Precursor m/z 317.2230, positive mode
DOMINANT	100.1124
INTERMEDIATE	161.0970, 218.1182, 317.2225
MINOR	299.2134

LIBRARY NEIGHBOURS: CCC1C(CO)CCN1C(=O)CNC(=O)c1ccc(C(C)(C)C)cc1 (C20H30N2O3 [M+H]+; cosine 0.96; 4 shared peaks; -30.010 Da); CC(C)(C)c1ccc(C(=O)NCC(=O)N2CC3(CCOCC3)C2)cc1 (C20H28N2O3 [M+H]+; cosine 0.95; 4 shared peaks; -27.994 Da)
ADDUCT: [M+H]+
FORMULA: C19H28N2O2
SMILES: c1cc(C(=O)NCC(=O)N2CCCCCC2)ccc1C(C)(C)C
INSTRUMENT: Bruker timsTOF Pro 2
COLLISION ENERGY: 20 eV
CCS: 188.5
